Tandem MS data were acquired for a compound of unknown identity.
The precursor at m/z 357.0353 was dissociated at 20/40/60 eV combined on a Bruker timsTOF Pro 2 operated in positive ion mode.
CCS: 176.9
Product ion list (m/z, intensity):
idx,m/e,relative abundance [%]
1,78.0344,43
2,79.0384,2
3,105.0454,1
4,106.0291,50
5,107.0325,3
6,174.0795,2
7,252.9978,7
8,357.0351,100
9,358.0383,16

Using [M+H]+, the arithmetic 357.0353 - 1.0073 gives 356.0280 Da for M.
Allowing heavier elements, C16H13BrN4O fits at +2.1 ppm (RDBE 12).
Fragments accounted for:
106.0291 C6H4NO+, loss of C10H10BrN3
78.0344 C5H4N+, loss of C11H10BrN3O
Fragment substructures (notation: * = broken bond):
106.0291 *C(=O)c1cccnc1
78.0344 *c1cccnc1
Conclusion: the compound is c1(C(=O)Nc2cc(C)nn2-c2cccc(Br)c2)cccnc1, formula C16H13BrN4O.
